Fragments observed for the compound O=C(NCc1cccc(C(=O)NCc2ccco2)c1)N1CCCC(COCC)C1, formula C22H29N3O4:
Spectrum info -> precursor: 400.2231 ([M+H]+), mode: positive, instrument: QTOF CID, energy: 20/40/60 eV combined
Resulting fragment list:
81.034:863 96.082:253 98.097:999 116.072:225 124.076:213 126.092:411 142.087:222 142.124:151 144.139:989 170.118:704 354.182:447 400.224:781
